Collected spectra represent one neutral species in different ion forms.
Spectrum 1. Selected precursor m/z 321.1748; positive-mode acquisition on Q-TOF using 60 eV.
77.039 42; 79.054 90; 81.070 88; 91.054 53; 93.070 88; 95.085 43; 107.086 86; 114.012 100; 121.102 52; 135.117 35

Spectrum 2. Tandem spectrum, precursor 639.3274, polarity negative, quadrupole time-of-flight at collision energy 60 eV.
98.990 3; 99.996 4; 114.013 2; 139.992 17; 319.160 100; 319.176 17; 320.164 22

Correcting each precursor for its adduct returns 320.1675 from 321.1748 as [M+H]+, 320.1673 from 639.3274 as [2M-H]-.
1. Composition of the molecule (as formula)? C16H24N4OS
2. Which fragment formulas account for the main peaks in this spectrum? from the [M+H]+ precursor, 114.012 C3H4N3S+; 107.086 C8H11+; 93.070 C7H9+; 81.070 C6H9+; 79.054 C6H7+
3. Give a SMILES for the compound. CC(NC(=O)CSc1nnc[nH]1)C12CC3CC(CC(C3)C1)C2
